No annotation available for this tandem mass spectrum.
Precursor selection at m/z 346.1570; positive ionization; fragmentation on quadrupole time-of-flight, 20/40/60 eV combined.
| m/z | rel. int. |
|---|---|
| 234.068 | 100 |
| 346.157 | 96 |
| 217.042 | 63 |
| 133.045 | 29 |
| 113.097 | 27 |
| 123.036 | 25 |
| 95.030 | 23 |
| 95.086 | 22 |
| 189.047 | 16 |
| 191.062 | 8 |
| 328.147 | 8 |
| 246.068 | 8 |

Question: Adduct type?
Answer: [M+H]+
Question: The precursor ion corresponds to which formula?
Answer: C18H21FN3O3+
Question: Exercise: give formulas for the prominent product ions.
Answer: 328.147 C18H19FN3O2+, 234.068 C11H9FN3O2+, 217.042 C11H6FN2O2+, 191.062 C10H8FN2O+, 189.047 C10H6FN2O+, 113.097 C7H13O+, 95.086 C7H11+, 95.030 C6H4F+
Question: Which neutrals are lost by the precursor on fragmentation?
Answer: H2O (water) to 328.147
Question: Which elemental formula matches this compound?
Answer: C18H20FN3O3
Question: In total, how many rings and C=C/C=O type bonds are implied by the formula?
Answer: 10
Question: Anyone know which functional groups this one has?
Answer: amide, benzene ring, aryl fluoride
Question: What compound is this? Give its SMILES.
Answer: CC1(CNC(=O)c2ccc(=O)n(-c3ccccc3F)n2)CCCCO1
